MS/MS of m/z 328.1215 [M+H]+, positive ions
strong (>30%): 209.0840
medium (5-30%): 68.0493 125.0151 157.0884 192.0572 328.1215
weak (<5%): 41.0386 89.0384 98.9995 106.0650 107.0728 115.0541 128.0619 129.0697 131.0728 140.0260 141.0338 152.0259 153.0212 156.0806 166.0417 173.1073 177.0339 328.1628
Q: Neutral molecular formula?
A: C18H18ClN3O
Q: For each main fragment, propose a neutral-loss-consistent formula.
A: 209.0840 C11H14ClN2+, 192.0572 C11H11ClN+, 157.0884 C11H11N+, 125.0151 C7H6Cl+, 68.0493 C4H6N+
Q: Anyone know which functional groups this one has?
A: urea, benzene ring, aryl chloride
Q: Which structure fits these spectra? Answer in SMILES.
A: Cc1ccc(N(C(=O)Nc2ccccc2)C2=NCCC2)cc1Cl
Q: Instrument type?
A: Orbitrap ID-X, MSn scans merged into one pseudo-MS2
Q: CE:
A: NCE 20/30/40/60 merged
